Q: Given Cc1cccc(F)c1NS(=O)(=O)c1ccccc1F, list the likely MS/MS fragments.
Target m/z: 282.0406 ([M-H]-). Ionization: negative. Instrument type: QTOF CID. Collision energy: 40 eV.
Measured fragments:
MINOR [0-5%] at m/z 107.0379.
MODERATE [5-30%] at m/z 282.0390	218.0756	197.0672	197.0645	183.0558	124.0609	123.0485	123.0463.
MAJOR [30-100%] at m/z 198.0715	124.0565	123.0517.
